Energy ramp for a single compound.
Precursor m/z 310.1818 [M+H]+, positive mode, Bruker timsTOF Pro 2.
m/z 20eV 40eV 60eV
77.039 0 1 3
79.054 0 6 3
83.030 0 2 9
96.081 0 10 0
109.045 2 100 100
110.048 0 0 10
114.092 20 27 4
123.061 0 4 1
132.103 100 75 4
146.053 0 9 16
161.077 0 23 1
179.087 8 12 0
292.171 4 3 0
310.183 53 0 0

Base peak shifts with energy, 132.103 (C6H14NO2+) first, then 109.045 (C7H6F+) at the top of the ramp.
{"fragments": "179.087 C11H12FO+, 161.077 C11H10F+, 146.053 C10H7F+, 132.103 C6H14NO2+, 114.092 C6H12NO+, 109.045 C7H6F+, 96.081 C6H10N+", "formula": "C17H24FNO3", "smiles": "CC(CC(=O)N1C(CO)CCC1CO)Cc1cccc(F)c1"}
